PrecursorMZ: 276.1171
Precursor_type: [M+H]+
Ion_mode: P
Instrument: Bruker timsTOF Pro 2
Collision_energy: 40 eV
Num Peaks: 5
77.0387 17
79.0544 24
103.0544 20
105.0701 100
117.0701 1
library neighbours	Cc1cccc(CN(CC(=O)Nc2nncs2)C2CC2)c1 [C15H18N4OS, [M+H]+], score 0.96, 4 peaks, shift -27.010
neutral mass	275.1092
formula	C14H17N3OS
rdbe	8
smiles	C=C(C)CSc1n[nH]c(=O)n1CCc1ccccc1
name	3-[(2-methylprop-2-en-1-yl)sulfanyl]-4-(2-phenylethyl)-4,5-dihydro-1H-1,2,4-triazol-5-one
